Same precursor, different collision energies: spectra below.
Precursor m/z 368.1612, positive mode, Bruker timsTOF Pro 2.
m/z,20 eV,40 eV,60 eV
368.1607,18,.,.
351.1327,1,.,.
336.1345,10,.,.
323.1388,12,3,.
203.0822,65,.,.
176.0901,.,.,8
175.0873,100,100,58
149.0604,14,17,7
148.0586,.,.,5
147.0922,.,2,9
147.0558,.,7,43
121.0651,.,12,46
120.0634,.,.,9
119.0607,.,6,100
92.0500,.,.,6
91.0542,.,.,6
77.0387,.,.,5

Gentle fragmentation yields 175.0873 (C10H11N2O+) as the main ion, while stronger fragmentation makes 119.0607 (C7H7N2+) the main ion.
Precursor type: [M+H]+
Fragment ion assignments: 336.1345 C19H18N3O3+; 203.0822 C11H11N2O2+; 175.0873 C10H11N2O+; 149.0604 C9H9O2+; 147.0558 C8H7N2O+; 121.0651 C8H9O+; 119.0607 C7H7N2+
Q: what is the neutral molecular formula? C20H21N3O4
Tentative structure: CCn1c(=O)n(CC(=O)NCc2ccc(C(=O)OC)cc2)c2ccccc21
Compound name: methyl 4-{[2-(3-ethyl-2-oxo-2,3-dihydro-1H-1,3-benzodiazol-1-yl)acetamido]methyl}benzoate
